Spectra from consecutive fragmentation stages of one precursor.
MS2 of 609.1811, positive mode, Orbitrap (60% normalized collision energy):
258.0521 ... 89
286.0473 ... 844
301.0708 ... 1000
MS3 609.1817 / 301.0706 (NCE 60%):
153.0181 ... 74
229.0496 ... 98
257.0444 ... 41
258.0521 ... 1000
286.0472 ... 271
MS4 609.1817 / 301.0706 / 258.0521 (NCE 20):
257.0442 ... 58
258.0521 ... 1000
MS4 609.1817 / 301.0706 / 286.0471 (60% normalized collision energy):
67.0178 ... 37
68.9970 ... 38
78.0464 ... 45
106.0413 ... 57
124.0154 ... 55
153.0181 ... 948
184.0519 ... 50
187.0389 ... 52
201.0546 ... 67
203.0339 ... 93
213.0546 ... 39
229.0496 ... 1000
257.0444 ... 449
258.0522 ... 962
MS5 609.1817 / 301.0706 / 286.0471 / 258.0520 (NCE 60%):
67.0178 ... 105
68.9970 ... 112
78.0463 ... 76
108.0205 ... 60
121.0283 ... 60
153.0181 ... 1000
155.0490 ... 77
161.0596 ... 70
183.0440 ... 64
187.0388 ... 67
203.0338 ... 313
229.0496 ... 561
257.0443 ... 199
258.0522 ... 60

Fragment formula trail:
C28H33O15+, minus C12H20O9 gives C16H13O6+, minus C2H3O gives C14H10O5+
C28H33O15+, minus C12H20O9 gives C16H13O6+, minus CH3 gives C15H10O6+, minus CO gives C14H10O5+
ADDUCT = [M+H]+
FORMULA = C28H32O15
CLASS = Phenylpropanoids and polyketides > Flavonoids
SMILES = COc1ccc(-c2cc(=O)c3c(O)cc(OC4OC(CO)C(O)C(O)C4OC4OC(C)C(O)C(O)C4O)cc3o2)cc1O
NAME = Neodiosmin
